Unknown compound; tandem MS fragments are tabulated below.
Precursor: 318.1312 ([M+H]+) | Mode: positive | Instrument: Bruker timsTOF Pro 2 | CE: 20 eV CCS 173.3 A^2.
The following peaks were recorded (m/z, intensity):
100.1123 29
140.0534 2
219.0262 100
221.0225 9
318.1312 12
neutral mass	317.1232
precursor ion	C13H24N3O2S2+
fragments	219.0262 C7H11N2O2S2+, 100.1123 C6H14N+
formula	C13H23N3O2S2
rdbe	4
groups	sulfonamide, piperidine, thiazole
smiles	C1CCN(S(=O)(=O)NCCc2ncc(CC)s2)CC1C
